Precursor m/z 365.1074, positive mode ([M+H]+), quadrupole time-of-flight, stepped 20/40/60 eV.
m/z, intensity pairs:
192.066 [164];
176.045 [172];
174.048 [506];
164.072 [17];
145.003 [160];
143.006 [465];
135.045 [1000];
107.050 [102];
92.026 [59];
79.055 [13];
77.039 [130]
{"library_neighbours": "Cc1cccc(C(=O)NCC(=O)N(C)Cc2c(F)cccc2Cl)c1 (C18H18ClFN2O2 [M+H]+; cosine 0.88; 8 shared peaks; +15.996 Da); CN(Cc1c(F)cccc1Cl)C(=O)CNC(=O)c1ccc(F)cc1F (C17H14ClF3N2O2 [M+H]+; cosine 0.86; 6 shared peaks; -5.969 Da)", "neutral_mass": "364.0990", "candidate_formulas": "C20H22Cl2O2 (+1.2 ppm), C18H18ClFN2O3 (+3.1 ppm), C13H21ClN4O4S (+8.0 ppm), C12H23Cl2FN2O5 (+9.1 ppm); 133 CHNOPSFCl formulas within 10 ppm", "formula": "C18H18ClFN2O3", "precursor_ion": "C18H19ClFN2O3+", "smiles": "COc1ccc(C(=O)NCC(=O)N(C)Cc2c(F)cccc2Cl)cc1"}
